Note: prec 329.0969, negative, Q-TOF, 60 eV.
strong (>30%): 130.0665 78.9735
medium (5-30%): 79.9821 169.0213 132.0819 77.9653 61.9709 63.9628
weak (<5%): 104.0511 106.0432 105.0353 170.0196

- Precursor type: [M-H]-
- What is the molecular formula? C17H18N2O3S
- Identify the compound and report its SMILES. Cc1ccc(S(N)(=O)=O)c(C(=O)N2CCc3c(C)cccc32)c1
